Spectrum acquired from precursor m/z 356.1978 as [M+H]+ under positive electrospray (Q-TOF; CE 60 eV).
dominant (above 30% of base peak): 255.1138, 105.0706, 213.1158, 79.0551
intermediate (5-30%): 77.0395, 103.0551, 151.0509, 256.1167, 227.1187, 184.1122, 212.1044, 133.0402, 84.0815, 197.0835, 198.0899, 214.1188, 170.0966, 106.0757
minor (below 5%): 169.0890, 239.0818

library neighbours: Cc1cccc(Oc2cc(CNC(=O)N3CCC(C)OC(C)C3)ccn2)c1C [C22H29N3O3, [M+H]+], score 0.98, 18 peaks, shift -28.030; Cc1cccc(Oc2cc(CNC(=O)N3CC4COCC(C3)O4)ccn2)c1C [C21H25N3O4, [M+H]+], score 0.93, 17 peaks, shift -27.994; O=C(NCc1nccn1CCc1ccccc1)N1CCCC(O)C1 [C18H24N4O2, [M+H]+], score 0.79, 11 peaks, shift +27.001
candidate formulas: C20H25N3O3 (+2.6 ppm), C11H30N7O2PS (-4.0 ppm), C18H22FN7 (-4.4 ppm); 42 CHNOPSFCl formulas within 10 ppm
formula: C20H25N3O3
fragments: 255.1138 C15H15N2O2+; 227.1187 C14H15N2O+; 213.1158 C14H15NO+; 151.0509 C7H7N2O2+; 105.0706 C8H9+; 103.0551 C8H7+; 79.0551 C6H7+; 77.0395 C6H5+
smiles: Cc1cccc(Oc2cc(CNC(=O)N3CCC(C)(O)C3)ccn2)c1C
